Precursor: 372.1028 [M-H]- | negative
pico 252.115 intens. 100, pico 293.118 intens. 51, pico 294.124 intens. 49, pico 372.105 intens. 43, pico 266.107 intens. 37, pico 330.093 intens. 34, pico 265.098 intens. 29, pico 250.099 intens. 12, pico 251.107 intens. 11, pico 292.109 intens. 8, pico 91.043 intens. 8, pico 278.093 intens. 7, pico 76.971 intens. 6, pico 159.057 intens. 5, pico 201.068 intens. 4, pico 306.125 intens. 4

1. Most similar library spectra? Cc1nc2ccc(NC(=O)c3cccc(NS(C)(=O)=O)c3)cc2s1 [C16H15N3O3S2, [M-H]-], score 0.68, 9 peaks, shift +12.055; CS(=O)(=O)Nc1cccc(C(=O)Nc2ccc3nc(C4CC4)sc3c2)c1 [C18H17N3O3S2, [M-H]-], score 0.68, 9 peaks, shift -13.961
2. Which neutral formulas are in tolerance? C18H19N3O4S (+1.2 ppm), C18H20ClN5S (-7.3 ppm), C16H18F3N3O2S (+7.8 ppm); 112 CHNOPSFCl formulas within 10 ppm
3. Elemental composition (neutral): C18H19N3O4S
4. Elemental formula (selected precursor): C18H18N3O4S-
5. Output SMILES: CC(=O)N1CCc2cc(NC(=O)c3cccc(NS(C)(=O)=O)c3)ccc21
6. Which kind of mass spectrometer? Bruker timsTOF Pro 2
7. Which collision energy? 40 eV
8. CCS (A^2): 199.2
